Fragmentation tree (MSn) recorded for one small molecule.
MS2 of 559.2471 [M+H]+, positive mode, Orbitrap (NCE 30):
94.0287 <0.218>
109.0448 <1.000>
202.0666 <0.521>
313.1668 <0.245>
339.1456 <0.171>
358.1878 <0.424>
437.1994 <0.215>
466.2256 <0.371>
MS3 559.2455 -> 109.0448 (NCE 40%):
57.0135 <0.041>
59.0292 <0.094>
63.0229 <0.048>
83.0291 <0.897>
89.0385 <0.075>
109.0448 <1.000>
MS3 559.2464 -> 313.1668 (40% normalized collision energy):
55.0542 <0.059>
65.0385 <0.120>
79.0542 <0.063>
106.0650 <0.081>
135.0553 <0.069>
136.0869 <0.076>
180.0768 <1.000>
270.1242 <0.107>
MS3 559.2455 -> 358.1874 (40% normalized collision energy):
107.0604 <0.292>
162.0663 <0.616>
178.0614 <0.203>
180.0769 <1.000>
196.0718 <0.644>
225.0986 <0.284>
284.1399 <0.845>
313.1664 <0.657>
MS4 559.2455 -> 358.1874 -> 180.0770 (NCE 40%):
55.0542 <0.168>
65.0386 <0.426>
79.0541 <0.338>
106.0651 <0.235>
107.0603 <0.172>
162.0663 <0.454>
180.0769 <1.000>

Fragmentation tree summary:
C30H32FN6O4+ -(C23H26N6O4)-> C7H6F+
C30H32FN6O4+ -(C12H8FNO)-> C18H24N5O3+ -(C10H14N2O)-> C8H10N3O2+
Formula: C30H31FN6O4
Smiles: COc1c(C)cc(NC(=O)c2nn(Cc3ccc(F)cc3)c3c2CN(C(=O)c2ccc[nH]2)CC3(C)C(N)=O)cc1C
